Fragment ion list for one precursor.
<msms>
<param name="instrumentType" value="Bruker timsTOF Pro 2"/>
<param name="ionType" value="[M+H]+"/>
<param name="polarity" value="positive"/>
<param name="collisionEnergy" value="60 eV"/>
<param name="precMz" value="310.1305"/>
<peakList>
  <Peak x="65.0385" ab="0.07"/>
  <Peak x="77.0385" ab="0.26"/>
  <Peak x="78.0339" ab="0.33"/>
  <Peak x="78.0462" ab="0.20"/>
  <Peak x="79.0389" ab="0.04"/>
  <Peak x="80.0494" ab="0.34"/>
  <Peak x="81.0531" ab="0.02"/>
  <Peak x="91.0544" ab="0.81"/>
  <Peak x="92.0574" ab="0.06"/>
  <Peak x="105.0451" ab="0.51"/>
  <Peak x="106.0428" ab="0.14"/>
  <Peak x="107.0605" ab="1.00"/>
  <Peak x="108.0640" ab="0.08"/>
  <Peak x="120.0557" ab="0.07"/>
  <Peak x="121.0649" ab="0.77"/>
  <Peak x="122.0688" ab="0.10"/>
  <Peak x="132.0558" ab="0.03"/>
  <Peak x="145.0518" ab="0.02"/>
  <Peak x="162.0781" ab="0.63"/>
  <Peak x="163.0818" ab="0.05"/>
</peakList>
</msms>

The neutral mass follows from [M+H]+ as 310.1305 - 1.0073 = 309.1232 Da.
Candidates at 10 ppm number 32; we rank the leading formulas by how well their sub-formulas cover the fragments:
C13H16FN5O3 -1.6 ppm, 100%
C16H15N5O2 +2.1 ppm, 99%
C14H20N3O3P -3.2 ppm, 99%
Parsimony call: C16H15N5O2 (+2.1 ppm, RDBE 12) beats C13H16FN5O3, which covers the fragments equally but needs more heteroatom kinds.
MS2 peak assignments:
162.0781 C7H8N5+, loss of C9H8O2
121.0649 C8H9O+, loss of C8H7N5O
91.0544 C7H7+, loss of C9H9N5O2; benzyl/tropylium
80.0494 C5H6N+, loss of C11H10N4O2
78.0462 C6H6+, loss of C10H10N5O2
78.0339 C5H4N+, loss of C11H12N4O2
77.0385 C6H5+, loss of C10H11N5O2; phenyl
Fragments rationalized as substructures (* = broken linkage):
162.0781 *Nc1nnc(-c2ccccn2)[nH]1
121.0649 *Cc1cccc(OC)c1
91.0544 *Cc1cccc(*)c1
80.0494 *c1ccccn1
What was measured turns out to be COc1cccc(CC(=O)Nc2nnc(-c3ccccn3)[nH]2)c1, i.e. C16H15N5O2.
